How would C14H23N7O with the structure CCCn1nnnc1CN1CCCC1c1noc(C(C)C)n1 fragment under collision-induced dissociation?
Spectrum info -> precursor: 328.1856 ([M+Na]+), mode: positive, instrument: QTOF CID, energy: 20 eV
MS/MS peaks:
major, over 30%:
97.0766 [C5H9N2+]	194.1403 [C9H16N5+]	216.1221 [C9H15N5Na+]	328.1855 [C14H23N7NaO+]
moderate, 5 to 30%:
82.0653 [C5H8N+]	195.1364
minor, up to 5%:
166.1350 [C9H16N3+]
Collision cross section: 182.0
